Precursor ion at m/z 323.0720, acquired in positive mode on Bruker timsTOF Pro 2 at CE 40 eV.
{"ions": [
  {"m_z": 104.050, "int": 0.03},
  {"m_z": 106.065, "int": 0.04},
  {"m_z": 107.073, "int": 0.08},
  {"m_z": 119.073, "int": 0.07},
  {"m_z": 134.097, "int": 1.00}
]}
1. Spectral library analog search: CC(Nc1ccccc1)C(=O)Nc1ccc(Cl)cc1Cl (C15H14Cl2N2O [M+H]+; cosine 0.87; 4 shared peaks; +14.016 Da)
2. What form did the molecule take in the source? [M+H]+
3. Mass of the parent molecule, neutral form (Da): 322.0640
4. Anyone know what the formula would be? C16H16Cl2N2O
5. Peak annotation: 134.097 C9H12N+; 119.073 C8H9N+; 107.073 C7H9N+; 106.065 C7H8N+; 104.050 C7H6N+
6. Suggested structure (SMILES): C(=O)(Nc1ccc(Cl)cc1Cl)C(C)N(C)c1ccccc1
